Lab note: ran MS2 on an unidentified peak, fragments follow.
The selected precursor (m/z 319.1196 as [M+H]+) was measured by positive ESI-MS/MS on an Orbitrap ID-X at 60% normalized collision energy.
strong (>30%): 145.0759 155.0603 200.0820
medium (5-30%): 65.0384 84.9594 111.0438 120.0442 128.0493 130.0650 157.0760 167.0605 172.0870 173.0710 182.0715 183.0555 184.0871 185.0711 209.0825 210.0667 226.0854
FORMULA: C18H14N4O2
SMILES: c1cc(N)cc(-c2cc3c(Oc4cccc(O)c4)ncnc3[nH]2)c1
